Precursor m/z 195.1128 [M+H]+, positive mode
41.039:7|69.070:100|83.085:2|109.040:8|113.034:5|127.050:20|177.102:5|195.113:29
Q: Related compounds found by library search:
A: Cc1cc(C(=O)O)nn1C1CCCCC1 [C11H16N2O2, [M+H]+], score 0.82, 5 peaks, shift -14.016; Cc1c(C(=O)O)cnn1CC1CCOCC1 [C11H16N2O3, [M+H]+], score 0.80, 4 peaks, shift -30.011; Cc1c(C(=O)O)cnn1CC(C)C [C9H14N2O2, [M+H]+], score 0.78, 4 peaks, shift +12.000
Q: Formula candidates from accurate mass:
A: C10H14N2O2 (0.0 ppm), C5H15ClN6 (+4.4 ppm)
Q: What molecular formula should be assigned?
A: C10H14N2O2
Q: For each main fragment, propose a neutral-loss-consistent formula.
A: 177.102 C10H13N2O+; 127.050 C5H7N2O2+; 109.040 C5H5N2O+; 69.070 C5H9+; 41.039 C3H5+
Q: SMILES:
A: Cc1cc(C(=O)O)nn1C(C)C1CC1
Q: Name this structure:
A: 1-(1-cyclopropylethyl)-5-methyl-1H-pyrazole-3-carboxylic acid
Q: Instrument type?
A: Orbitrap ID-X
Q: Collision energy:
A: NCE 20
